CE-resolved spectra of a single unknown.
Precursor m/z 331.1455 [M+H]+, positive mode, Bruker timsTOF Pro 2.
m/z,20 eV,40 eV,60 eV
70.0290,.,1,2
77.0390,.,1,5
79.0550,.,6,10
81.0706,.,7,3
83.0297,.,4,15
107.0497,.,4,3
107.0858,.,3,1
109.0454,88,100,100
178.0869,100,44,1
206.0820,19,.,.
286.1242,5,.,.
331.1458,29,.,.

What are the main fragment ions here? 206.0820 C11H12NO3+; 109.0454 C7H6F+
Molecular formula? C18H19FN2O3
2D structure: CC(C(=O)NCc1ccc(F)cc1)N1C(=O)C2CC=CCC2C1=O
